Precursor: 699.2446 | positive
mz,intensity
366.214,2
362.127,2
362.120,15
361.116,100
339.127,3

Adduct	[2M+Na]+
Neutral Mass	338.1267
Formula	C19H18N2O4
Precursor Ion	C38H36N4NaO8+
Instrument	Bruker timsTOF Pro 2
Collision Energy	20 eV
Ccs	263.2
